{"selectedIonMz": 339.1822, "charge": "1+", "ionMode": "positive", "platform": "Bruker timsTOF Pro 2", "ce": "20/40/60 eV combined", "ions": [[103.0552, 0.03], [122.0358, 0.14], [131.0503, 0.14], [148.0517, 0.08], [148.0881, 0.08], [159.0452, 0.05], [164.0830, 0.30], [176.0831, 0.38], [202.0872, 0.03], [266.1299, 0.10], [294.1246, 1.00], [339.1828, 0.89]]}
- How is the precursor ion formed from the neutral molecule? [M+H]+
- Molecular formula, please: C19H22N4O2
- Resolved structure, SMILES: CN(C)Cc1c(C(=O)Nc2cc3n(n2)CCCC3)oc2ccccc12
